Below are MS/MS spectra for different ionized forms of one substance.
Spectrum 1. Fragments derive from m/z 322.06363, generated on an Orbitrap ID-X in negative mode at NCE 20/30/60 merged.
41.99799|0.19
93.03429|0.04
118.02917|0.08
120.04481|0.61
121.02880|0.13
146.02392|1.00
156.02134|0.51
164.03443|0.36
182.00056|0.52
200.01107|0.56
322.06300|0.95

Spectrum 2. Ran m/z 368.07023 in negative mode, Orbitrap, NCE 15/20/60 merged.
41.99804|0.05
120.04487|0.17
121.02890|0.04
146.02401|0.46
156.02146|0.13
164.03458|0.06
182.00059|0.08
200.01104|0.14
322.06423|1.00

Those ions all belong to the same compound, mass 323.0709 from 322.06363 as [M-H]-, 323.0720 from 368.07023 as [M+HCOO]-.
1. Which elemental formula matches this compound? C16H15ClFNO3
2. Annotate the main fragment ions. from the [M+HCOO]- precursor, 322.06423 C16H14ClFNO3-; 200.01104 C8H7ClNO3-; 156.02146 C7H7ClNO-; 146.02401 C8H4NO2-; 120.04487 C7H6NO-
3. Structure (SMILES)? O=C(NCc1ccc(Cl)c(O)c1)OCCc1ccc(F)cc1
4. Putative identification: 4-FLUOROPHENETHYL 4-CHLORO-3-HYDROXYBENZYLCARBAMATE
